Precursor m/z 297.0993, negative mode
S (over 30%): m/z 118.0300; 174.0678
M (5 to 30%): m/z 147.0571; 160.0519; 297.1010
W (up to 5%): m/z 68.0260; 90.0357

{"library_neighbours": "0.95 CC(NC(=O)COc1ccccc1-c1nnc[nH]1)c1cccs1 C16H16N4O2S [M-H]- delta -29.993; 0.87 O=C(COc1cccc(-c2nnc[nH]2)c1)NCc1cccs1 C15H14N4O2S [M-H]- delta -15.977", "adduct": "[M-H]-", "formula": "C15H14N4O3", "fragments": "174.0678 C9H8N3O-; 160.0519 C8H6N3O-; 118.0300 C7H4NO-; 90.0357 C6H4N-", "smiles": "O=C(COc1ccccc1-c1nnc[nH]1)NCc1ccco1", "instrument": "Bruker timsTOF Pro 2", "collision_energy": "stepped 20/40/60 eV", "ccs": "173.1"}
